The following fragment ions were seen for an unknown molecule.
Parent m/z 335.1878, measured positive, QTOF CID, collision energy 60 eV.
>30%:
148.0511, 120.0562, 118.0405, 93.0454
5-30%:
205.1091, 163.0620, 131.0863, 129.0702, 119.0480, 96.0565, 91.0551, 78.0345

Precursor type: [M+H]+
Which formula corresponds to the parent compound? C20H22N4O
Which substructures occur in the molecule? amide, benzene ring, pyridine
Any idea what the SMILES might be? CCCN(C(=O)c1ccc2nncn2c1)C1CCc2ccccc2C1
